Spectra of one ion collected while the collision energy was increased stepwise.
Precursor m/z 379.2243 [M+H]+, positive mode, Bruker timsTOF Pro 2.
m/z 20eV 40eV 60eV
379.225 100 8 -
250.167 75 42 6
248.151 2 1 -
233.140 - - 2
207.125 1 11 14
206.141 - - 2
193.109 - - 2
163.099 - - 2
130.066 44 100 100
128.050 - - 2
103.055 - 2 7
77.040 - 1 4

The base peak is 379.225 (C21H27N6O+) when the collision energy is low and 130.066 (C9H8N+) when it is high.
Identify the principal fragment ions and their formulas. 250.167 C12H20N5O+, 207.125 C10H15N4O+, 130.066 C9H8N+. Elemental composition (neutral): C21H26N6O. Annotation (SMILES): c1cc(CN2CCN(c3cc(N4CCOCC4)ncn3)CC2)c2cc[nH]c2c1.
